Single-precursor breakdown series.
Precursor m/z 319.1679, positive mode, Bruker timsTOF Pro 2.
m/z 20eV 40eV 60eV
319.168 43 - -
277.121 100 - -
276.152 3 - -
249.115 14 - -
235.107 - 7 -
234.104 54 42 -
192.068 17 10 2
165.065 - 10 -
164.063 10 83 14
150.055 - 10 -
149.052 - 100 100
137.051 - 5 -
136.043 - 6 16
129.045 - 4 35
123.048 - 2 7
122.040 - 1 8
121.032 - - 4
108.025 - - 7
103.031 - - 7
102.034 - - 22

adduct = [M+NH4]+
fragments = 192.068 C7H14NO3S+; 149.052 C5H11NO2S+; 136.043 C4H10NO2S+
formula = C14H23NO4S
smiles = CC1=C(C)CN(S(=O)(=O)CC2CC3COCC3O2)CC1
name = rac-1-{[(2R,3aR,6aS)-hexahydrofuro[2,3-c]furan-2-yl]methanesulfonyl}-4,5-dimethyl-1,2,3,6-tetrahydropyridine
